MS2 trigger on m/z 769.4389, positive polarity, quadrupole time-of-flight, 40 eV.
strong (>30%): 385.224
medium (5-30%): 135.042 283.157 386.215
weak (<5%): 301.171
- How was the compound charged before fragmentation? [2M+H]+
- Molecule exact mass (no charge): 384.2161
- Which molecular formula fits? C21H28N4O3
- Ion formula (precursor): C42H57N8O6+
- Can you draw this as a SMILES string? COc1ccc(C(=O)Nc2c[nH]nc2C2CCCN(C(=O)CC(C)C)C2)cc1
